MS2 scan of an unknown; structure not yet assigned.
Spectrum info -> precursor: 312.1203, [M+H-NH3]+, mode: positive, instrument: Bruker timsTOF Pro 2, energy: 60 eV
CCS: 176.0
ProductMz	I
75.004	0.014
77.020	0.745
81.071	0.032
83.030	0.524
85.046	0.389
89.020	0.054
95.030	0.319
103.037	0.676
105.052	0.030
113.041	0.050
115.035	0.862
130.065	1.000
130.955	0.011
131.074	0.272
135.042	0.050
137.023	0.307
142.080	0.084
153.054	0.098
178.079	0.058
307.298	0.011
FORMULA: C16H19F3N2O2
SMILES: NC1c2ccccc2CC1NC(=O)C1(C(F)(F)F)CCOCC1
